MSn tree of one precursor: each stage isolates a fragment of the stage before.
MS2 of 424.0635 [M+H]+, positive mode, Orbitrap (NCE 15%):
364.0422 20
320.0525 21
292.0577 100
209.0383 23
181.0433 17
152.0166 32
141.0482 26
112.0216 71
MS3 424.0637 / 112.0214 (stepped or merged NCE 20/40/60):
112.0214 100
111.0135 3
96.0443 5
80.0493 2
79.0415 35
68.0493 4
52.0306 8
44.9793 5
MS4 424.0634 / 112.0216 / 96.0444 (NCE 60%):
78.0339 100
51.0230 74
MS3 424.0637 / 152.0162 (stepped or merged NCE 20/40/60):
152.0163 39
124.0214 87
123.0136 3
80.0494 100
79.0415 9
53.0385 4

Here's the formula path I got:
C17H18N3O6S2+, minus C12H12N2O6S gives C5H6NS+
C17H18N3O6S2+, minus C10H12N2O5S gives C7H6NOS+
Formula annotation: C17H17N3O6S2
Compound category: Carboxylic acids and derivatives / Amino acids, peptides, and analogues
Give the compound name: cephapirin
Q: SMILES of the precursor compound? CC(=O)OCC1=C(C(=O)O)N2C(=O)C(NC(=O)CSc3ccncc3)C2SC1
